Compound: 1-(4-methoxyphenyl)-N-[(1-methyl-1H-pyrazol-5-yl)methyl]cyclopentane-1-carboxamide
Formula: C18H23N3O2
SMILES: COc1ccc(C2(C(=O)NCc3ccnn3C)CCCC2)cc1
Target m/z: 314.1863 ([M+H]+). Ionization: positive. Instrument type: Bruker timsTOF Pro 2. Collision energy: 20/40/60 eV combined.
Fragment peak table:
abundant: 95.0607	121.0651	175.1121	314.1865
less abundant: 83.0603
low abundance: 91.0545	107.0495
